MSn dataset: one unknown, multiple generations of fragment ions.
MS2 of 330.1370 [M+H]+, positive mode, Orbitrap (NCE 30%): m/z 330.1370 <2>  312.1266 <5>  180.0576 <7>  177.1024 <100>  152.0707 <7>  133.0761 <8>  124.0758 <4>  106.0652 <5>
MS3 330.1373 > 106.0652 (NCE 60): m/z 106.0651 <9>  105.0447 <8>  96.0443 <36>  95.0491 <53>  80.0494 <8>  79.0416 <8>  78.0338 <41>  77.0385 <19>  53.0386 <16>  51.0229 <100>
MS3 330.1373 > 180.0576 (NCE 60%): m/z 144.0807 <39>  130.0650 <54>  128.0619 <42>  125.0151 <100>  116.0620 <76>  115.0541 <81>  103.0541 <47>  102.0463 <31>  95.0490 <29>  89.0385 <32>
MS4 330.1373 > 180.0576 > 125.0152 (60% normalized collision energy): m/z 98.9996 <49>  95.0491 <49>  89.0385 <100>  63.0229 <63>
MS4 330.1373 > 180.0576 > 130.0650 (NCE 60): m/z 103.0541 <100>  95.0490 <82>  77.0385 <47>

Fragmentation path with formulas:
C18H21ClN3O+ -(C11H13ClN2O)-> C7H8N+
C18H21ClN3O+ -(C8H10N2O)-> C10H11ClN+ -(C3H5N)-> C7H6Cl+
C18H21ClN3O+ -(C8H10N2O)-> C10H11ClN+ -(CH3Cl)-> C9H8N+
FORMULA	C18H20ClN3O
SMILES	CCc1cccnc1C(=O)N1CCNCC1c1cccc(Cl)c1
